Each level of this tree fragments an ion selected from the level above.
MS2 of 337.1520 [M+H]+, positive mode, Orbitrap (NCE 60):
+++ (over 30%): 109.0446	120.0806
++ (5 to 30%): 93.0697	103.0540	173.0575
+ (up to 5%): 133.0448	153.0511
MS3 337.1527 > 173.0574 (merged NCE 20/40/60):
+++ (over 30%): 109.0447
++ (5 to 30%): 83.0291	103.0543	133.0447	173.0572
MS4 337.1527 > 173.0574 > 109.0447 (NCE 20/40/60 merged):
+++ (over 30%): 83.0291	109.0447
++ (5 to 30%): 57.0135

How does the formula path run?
C18H20F3N2O+ -(C9H12N2O)-> C9H8F3+
Q: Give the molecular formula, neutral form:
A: C18H19F3N2O
Q: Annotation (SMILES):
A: C(F)(F)(F)C(CC(=O)NCC(N)c1ccccc1)c1ccccc1
